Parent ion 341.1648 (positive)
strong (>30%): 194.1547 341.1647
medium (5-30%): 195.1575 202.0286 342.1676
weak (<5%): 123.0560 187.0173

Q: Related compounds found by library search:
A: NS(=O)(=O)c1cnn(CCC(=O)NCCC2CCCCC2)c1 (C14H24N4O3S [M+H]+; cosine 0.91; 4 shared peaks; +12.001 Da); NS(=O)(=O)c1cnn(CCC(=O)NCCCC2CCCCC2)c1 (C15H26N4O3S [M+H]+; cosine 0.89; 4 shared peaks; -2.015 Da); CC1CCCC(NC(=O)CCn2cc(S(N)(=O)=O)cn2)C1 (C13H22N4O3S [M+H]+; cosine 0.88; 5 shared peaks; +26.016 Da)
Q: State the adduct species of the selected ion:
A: [M+H]+
Q: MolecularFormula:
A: C15H24N4O3S
Q: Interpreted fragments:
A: 194.1547 C12H20NO+
Q: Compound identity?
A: rac-1-{3-[(3aR,6aR)-3,3-dimethyl-octahydrocyclopenta[b]pyrrol-1-yl]-3-oxopropyl}-1H-pyrazole-4-sulfonamide
Q: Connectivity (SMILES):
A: CC1(C)CN(C(=O)CCn2cc(S(N)(=O)=O)cn2)C2CCCC21
Q: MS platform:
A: Bruker timsTOF Pro 2
Q: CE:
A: 20 eV
Q: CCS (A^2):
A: 185.7
